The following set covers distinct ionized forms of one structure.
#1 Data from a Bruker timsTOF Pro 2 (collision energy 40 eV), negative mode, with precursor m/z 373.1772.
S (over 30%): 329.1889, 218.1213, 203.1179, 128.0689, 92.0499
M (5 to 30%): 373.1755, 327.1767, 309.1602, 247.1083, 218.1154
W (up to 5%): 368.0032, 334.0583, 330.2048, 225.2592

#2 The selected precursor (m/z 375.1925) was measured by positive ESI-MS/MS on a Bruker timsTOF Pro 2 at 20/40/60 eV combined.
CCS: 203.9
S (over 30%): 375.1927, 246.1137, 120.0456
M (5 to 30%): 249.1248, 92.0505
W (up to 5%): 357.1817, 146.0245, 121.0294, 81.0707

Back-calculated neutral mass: 374.1845 from 373.1772 as [M-H]-, 374.1852 from 375.1925 as [M+H]+.
Assigned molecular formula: C20H26N2O5
Exercise: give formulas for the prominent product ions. from the [M+H]+ precursor, 249.1248 C13H17N2O3+; 246.1137 C14H16NO3+; 121.0294 C7H5O2+; 120.0456 C7H6NO+; 92.0505 C6H6N+
Structure, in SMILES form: C(=O)(c1ccc(NC(=O)C2CCOC(C)C2)cc1)N1CCC(C(=O)O)CC1
